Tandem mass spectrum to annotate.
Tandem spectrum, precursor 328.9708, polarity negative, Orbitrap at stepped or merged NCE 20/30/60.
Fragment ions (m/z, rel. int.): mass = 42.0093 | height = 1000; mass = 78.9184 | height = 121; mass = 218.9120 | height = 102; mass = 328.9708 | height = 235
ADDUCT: [M-H]-
FORMULA: C10H11BrN4O2S
SMILES: n1(C)nnnc1C(C)S(=O)(=O)c1ccc(Br)cc1
